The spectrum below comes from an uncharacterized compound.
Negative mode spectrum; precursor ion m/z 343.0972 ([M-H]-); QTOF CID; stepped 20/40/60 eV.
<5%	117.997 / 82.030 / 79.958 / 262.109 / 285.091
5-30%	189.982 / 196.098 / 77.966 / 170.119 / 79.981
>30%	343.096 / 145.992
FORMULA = C14H20N2O6S
NAME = [(4-methylcyclohexyl)carbamoyl]methyl 5-sulfamoylfuran-2-carboxylate
SMILES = CC1CCC(NC(=O)COC(=O)c2ccc(S(N)(=O)=O)o2)CC1
